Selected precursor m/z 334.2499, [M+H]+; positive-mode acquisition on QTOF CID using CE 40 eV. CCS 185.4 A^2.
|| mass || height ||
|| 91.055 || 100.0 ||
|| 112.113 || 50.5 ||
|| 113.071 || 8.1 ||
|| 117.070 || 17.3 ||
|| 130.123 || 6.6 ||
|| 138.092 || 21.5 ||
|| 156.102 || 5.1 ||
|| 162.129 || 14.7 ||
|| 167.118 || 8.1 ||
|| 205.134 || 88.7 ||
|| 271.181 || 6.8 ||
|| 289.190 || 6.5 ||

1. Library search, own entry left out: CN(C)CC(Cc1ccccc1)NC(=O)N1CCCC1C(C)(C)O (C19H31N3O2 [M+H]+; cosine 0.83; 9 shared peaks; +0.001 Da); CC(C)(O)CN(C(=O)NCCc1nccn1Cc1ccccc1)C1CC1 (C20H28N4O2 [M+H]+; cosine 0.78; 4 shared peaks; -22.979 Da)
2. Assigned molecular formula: C19H31N3O2
3. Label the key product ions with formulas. 205.134 C12H17N2O+, 112.113 C7H14N+, 91.055 C7H7+
4. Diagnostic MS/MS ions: 91.055 = benzyl/tropylium
5. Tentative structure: CN(C)C(CNC(=O)N1CCCC1C(C)(C)O)Cc1ccccc1
